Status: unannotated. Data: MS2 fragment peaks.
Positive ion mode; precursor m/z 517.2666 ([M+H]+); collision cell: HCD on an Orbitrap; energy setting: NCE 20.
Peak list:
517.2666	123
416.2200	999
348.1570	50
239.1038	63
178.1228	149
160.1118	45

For [M+H]+ the neutral molecule weighs 517.2666 - 1.0073 = 516.2593.
Of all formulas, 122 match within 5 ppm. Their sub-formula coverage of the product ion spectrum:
C23H37FN4O8 -0.4 ppm, 100%
C27H32N8O3 -0.8 ppm, 100%
C29H35F3N2O3 -1.3 ppm, 100%
C24H41N2O8P -1.4 ppm, 100%
C25H41ClN2O7 -1.8 ppm, 100%
Peak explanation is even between C29H35F3N2O3 and C27H32N8O3. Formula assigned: C29H35F3N2O3 (-1.3 ppm, RDBE 12).
Observed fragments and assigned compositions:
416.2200 C25H29F3NO+, loss of C4H7NO2
348.1570 C20H21F3NO+, loss of C9H15NO2
239.1038 C14H14F3+, loss of C15H22N2O3
178.1228 C11H16NO+, loss of C18H20F3NO2
160.1118 C11H14N+, loss of C18H22F3NO3
Fragment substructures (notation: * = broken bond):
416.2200 *Cc1ccc(C(C)=NOCc2ccc(C3CCCCC3)c(C(F)(F)F)c2)cc1CC
239.1038 *Cc1ccc(C2CCCCC2)c(C(F)(F)F)c1
160.1118 *Cc1ccc(C(C)=N*)cc1CC
Compound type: Benzenoids > Benzene and substituted derivatives > Trifluoromethylbenzenes
The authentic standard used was Siponimod, C29H35F3N2O3, SMILES C1CCC(c2ccc(CON=C(C)c3ccc(CN4CC(C(=O)O)C4)c(CC)c3)cc2C(F)(F)F)CC1.
